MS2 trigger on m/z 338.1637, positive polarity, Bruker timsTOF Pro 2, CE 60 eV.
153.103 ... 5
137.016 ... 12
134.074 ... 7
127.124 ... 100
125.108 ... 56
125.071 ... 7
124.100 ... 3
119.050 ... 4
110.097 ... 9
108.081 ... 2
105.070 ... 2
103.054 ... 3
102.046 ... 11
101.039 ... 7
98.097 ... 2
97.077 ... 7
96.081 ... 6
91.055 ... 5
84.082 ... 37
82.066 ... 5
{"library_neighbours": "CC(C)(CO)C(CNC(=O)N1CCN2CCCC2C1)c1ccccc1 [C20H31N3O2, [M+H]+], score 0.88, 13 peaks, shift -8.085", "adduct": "[M+H]+", "formula": "C17H24ClN3O2", "fragments": "137.016 C8H6Cl+, 127.124 C7H15N2+, 125.108 C7H13N2+, 102.046 C8H6+, 84.082 C5H10N+", "smiles": "COCC(NC(=O)N1CCN2CCCC2C1)c1ccc(Cl)cc1"}
